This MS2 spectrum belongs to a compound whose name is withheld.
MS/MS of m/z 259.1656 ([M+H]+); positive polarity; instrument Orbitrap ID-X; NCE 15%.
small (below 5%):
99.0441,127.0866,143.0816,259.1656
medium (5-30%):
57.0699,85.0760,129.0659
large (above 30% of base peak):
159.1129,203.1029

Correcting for [M+H]+, the parent compound comes out at 259.1656 - 1.0073 = 258.1583 Da.
Formula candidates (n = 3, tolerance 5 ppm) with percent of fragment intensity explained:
C12H22N2O4 +1.4 ppm, 100%
C13H18N6 -3.8 ppm, 10%
C15H21F3 -4.7 ppm, 4%
C13H18N6 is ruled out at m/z 159.1129, a fragment that C12H22N2O4 explains as C7H15N2O2+.
Top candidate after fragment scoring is C12H22N2O4 at +1.4 ppm with RDBE 3.
Can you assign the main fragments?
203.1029 C8H15N2O4+, loss of butene (C4H8)
159.1129 C7H15N2O2+, loss of a Boc group, as isobutene + CO2 (C5H8O2)
129.0659 C5H9N2O2+, loss of C7H14O2
85.0760 C4H9N2+, loss of C8H14O4
57.0699 C4H9+, loss of C8H14N2O4; butyl cation
Interpreted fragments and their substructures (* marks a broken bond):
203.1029 *OC(=O)N1CCNC(CC(=O)OC)C1
159.1129 *N1CCNC(CC(=O)OC)C1
129.0659 *OC(=O)N1CCNC(*)C1
85.0760 *C1CN(*)CCN1
In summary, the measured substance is O=C(CC1CN(C(=O)OC(C)(C)C)CCN1)OC, of composition C12H22N2O4.
